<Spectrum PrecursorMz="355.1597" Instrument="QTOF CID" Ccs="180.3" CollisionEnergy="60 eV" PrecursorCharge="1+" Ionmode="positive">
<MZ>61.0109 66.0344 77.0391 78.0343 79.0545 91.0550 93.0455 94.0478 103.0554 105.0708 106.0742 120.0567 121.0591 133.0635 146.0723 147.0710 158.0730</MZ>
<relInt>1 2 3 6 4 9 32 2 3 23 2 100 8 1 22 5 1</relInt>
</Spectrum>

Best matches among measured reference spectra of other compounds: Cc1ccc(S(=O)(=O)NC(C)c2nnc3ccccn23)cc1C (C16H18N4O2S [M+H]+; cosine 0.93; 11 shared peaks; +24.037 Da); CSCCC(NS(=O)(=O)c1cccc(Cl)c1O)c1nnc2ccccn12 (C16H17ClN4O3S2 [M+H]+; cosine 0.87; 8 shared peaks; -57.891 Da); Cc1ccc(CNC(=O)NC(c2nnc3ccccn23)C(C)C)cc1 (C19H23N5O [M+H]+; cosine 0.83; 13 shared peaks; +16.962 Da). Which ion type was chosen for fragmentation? [M+H]+. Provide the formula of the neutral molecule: C19H22N4OS. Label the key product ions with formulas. 146.0723 C8H8N3+; 120.0567 C6H6N3+; 105.0708 C8H9+; 91.0550 C7H7+; 79.0545 C6H7+. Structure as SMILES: CSCCC(NC(=O)CCc1ccccc1)c1nnc2ccccn12.
